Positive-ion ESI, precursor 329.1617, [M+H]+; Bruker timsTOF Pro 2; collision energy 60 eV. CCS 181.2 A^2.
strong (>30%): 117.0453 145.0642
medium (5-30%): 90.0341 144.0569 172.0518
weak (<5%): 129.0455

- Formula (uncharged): C17H20N4O3
- Assigned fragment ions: 172.0518 C9H6N3O+, 144.0569 C8H6N3+
- Rings/DBs: 10
- Which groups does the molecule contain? amide, benzene ring, morpholine, pyrimidine
- Propose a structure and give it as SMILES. C1COCC(C2CCCO2)N1C(=O)c1ccc2c(N)ncnc2c1
- Common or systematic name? 7-[3-(oxolan-2-yl)morpholine-4-carbonyl]quinazolin-4-amine
